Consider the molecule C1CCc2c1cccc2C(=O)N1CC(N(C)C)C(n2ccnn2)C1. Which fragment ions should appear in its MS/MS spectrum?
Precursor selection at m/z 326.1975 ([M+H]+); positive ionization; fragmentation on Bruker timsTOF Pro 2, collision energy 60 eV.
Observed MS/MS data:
**0-5%** 81.0451 [C4H5N2+] 95.0609 [C5H7N2+] 109.0767 [C6H9N2+]
**5-30%** 145.0655 [C10H9O+]
**30-100%** 91.0546 [C7H7+] 115.0546 [C9H7+] 117.0704 [C9H9+]
